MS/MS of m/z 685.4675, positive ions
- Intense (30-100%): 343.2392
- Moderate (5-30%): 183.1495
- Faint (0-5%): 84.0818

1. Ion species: [2M+H]+
2. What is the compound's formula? C21H30N2O2
3. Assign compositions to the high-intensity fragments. 343.2392 C21H31N2O2+, 183.1495 C10H19N2O+
4. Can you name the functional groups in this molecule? amide, lactam, benzene ring, piperidine
5. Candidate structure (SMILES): CCc1ccc(CCC(=O)N2CCC(N3CCCCC3=O)CC2)cc1
6. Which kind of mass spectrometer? Bruker timsTOF Pro 2
7. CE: stepped 20/40/60 eV
8. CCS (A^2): 272.6
